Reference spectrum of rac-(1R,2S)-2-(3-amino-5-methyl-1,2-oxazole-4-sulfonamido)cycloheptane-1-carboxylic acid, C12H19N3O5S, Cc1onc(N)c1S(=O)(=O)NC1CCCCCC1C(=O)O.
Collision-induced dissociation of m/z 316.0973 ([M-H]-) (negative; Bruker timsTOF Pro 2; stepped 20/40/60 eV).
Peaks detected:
dominant: [176.0139 316.0972 [C12H18N3O5S-]]
intermediate: [79.9812 [H2NO2S-] 156.1030 [C8H14NO2-]]
CCS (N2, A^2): 166.2
